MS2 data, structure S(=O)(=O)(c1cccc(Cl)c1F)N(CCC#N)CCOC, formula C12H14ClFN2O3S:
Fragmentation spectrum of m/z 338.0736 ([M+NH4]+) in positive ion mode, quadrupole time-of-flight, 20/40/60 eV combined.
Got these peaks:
tall: 289.022 128.990 192.953. medium: 156.997 108.984 321.047 200.973 198.977. short: 100.076 144.986.
